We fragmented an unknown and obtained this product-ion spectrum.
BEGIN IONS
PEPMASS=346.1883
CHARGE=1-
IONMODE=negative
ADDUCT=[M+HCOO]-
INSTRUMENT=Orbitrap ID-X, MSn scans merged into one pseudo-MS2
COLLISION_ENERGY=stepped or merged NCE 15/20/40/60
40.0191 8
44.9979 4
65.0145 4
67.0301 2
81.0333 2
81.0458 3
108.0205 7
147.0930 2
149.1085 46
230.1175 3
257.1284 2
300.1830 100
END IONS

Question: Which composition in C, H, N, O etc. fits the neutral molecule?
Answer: C16H23N5O
Question: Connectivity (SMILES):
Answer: CC(C)n1cc(NC(=O)c2cc(C3CCCCC3)[nH]n2)cn1
